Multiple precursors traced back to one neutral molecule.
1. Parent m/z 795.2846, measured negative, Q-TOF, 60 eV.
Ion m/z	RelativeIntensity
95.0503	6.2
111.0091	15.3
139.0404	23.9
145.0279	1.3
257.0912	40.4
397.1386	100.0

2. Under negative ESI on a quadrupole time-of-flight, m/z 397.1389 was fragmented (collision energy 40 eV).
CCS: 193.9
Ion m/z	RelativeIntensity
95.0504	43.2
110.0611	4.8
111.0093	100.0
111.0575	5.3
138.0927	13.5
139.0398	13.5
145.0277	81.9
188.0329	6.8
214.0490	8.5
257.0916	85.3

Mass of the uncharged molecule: 398.1459 from 795.2846 as [2M-H]-, 398.1462 from 397.1389 as [M-H]-.
- Formula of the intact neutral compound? C19H21F3N2O4
- Formula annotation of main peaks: from the [M-H]- precursor, 257.0916 C12H12F3N2O-; 145.0277 C7H4F3-; 139.0398 C7H7O3-; 111.0093 C5H3O3-; 95.0504 C6H7O-
- Structure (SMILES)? O=C(CC1(C(=O)O)CCC1)N1CCN(C(=O)c2ccc(C(F)(F)F)cc2)CC1
